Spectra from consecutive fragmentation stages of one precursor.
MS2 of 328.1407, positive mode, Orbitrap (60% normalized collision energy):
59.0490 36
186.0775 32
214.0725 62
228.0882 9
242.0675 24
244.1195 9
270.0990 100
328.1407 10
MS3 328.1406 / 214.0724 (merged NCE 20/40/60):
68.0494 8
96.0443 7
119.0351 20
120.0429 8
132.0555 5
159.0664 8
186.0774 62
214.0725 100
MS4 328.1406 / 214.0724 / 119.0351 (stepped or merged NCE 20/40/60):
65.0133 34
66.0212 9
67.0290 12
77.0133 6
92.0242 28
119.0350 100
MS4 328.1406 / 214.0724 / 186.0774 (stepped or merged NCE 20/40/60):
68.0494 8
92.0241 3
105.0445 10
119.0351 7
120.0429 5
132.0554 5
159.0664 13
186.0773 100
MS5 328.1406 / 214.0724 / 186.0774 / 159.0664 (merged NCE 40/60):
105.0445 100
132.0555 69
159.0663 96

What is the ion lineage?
C16H18N5O3+, minus C6H10O2 gives C10H8N5O+, minus C5H5NO gives C5H3N4+
C16H18N5O3+, minus C6H10O2 gives C10H8N5O+, minus CO gives C9H8N5+, minus CHN gives C8H7N4+
1. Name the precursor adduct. [M+H]+
2. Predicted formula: C16H17N5O3
3. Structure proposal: c12ccc(Nc3ncnc4c3ncn4CCOC)cc1OCCO2
